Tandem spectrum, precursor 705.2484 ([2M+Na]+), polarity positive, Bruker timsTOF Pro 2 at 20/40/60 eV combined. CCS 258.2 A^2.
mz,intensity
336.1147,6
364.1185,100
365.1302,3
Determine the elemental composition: C17H16FN5O2
